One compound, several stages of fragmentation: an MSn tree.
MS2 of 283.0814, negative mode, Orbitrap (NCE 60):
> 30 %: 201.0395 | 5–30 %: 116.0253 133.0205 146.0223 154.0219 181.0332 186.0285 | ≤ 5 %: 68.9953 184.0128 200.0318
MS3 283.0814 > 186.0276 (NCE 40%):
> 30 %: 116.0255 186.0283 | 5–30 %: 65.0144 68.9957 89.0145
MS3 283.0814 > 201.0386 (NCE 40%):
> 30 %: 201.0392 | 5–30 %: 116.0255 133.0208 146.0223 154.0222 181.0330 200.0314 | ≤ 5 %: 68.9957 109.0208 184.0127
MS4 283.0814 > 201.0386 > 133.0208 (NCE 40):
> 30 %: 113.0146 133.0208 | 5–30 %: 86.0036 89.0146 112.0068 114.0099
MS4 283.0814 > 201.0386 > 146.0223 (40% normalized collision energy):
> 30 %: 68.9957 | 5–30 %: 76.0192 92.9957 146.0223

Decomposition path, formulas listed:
C12H10F3N4O- -(C5H7NO)-> C7H3F3N3-
C12H10F3N4O- -(C5H6O)-> C7H4F3N4- -(CHN3)-> C6H3F3N-
Question: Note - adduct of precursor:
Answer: [M-H]-
Question: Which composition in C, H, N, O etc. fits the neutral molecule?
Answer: C12H11F3N4O
Question: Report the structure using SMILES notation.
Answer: CC1CC1C(=O)Nc1n[nH]c2nc(C(F)(F)F)ccc12
